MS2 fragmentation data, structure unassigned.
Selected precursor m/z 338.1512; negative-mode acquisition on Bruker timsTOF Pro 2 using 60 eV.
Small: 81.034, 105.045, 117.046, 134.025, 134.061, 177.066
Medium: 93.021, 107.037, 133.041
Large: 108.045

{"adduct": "[M-H]-", "formula": "C19H21N3O3", "groups": "amide; lactam; phenol; benzene ring; pyridine", "name": "N-(1-benzyl-2-oxopiperidin-3-yl)-2-hydroxy-4-methylpyridine-3-carboxamide", "smiles": "Cc1ccnc(O)c1C(=O)NC1CCCN(Cc2ccccc2)C1=O"}
